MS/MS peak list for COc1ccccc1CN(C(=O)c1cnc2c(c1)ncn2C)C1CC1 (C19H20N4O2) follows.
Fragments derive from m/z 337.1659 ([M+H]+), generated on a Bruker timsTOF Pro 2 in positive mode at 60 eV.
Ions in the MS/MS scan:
MZ:133.064, rel:100
MZ:132.056, rel:22
MZ:91.055, rel:21
MZ:201.078, rel:20
MZ:160.088, rel:17
MZ:105.045, rel:7
MZ:147.079, rel:6
MZ:106.053, rel:6
MZ:146.072, rel:5
MZ:160.052, rel:4
MZ:92.038, rel:4
MZ:188.083, rel:4
MZ:173.083, rel:4
MZ:159.067, rel:4
MZ:158.060, rel:4
MZ:187.063, rel:3
CCS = 186.7
